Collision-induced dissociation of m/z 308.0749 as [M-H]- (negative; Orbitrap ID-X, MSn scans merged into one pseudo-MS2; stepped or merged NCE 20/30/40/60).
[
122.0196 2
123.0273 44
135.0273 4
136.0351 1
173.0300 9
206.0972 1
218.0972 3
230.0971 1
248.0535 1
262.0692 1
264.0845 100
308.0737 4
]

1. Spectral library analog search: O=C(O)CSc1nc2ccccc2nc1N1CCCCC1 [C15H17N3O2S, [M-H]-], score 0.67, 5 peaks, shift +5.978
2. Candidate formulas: C18H15NO2S (-0.6 ppm), C12H18Cl2FN3O (+3.5 ppm), C13H15F4NOS (+3.7 ppm), C11H18ClFN3O2P (+4.1 ppm), C11H12FN7OS (+4.4 ppm); 24 CHNOPSFCl formulas within 5 ppm
3. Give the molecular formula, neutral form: C18H15NO2S
4. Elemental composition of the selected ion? C18H14NO2S-
5. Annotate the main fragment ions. 264.0845 C17H14NS-; 173.0300 C10H7NS-; 135.0273 C8H7S-; 123.0273 C7H7S-
6. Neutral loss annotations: CO2 (carbon dioxide) to 264.0845
7. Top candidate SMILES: Cc1ccc(SCc2nc3ccccc3cc2C(=O)O)cc1
8. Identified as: 2-{[(4-methylphenyl)sulfanyl]methyl}-3-quinolinecarboxylic acid
